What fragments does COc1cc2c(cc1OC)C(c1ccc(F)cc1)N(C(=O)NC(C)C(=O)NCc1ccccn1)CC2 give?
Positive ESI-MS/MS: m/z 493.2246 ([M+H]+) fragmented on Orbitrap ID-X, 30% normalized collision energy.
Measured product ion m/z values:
m=314.1189 i=1000 C18H17FNO3+;
m=206.0926 i=194 C10H12N3O2+;
m=109.0760 i=185 C6H9N2+;
m=385.1562 i=91 C21H22FN2O4+;
m=288.1397 i=75 C17H19FNO2+;
m=271.1131 i=75 C17H16FO2+
